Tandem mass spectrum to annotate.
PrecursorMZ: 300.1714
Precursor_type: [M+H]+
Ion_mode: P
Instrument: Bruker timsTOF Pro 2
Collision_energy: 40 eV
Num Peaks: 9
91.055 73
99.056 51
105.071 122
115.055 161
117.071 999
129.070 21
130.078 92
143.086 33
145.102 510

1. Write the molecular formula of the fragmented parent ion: C17H22N3O2+
2. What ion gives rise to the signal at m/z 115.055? C9H7+
3. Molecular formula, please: C17H21N3O2
4. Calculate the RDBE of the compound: 9
5. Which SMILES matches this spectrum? CCc1nnc(CNC(=O)C2(c3ccccc3C)CCC2)o1
